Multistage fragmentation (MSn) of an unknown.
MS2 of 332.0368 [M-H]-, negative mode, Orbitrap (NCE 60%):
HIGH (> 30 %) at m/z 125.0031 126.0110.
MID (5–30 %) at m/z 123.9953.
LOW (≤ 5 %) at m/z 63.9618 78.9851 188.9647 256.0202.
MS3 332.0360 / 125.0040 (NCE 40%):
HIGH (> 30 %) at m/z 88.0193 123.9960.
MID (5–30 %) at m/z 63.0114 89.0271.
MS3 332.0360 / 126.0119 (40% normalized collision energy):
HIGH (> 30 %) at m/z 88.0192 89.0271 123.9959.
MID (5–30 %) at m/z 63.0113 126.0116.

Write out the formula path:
C13H15ClNO5S-, minus C7H10O5S gives C6H5ClN-
{"formula": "C13H16ClNO5S", "smiles": "COC(CS(=O)(=O)Nc1ccc(Cl)cc1C(=O)O)C1CC1"}
